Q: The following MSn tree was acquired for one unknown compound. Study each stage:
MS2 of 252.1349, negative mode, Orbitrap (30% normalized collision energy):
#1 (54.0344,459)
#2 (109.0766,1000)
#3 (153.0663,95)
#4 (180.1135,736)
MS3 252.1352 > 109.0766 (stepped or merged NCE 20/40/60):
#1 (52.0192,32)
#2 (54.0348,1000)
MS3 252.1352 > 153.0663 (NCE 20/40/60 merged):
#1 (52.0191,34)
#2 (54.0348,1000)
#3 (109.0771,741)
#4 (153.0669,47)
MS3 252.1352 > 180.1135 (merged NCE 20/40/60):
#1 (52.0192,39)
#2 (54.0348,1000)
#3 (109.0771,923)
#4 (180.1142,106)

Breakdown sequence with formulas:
C12H18N3O3- -(C6H9NO3)-> C6H9N2-
C12H18N3O3- -(C3H4O2)-> C9H14N3O-
1. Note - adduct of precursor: [M-H]-
2. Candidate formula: C12H19N3O3
3. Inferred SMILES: CCc1cc(C(=O)N(CC)CCC(=O)O)n(C)n1
